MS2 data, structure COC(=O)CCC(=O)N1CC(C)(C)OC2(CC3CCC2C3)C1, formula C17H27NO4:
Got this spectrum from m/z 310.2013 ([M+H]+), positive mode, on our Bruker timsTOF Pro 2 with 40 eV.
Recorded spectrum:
DOMINANT, >30%: 79.055 [C6H7+]	100.040 [C4H6NO2+]	107.086 [C8H11+]	115.040 [C5H7O3+]	154.087 [C8H12NO2+]	178.160 [C12H20N+]	278.176 [C16H24NO3+] | INTERMEDIATE, 5-30%: 72.082 [C4H10N+]	87.045 [C4H7O2+]	126.092 [C7H12NO+]	150.128 [C10H16N+]	196.170 [C12H22NO+]	250.181 [C15H24NO2+]	260.165 [C16H22NO2+]
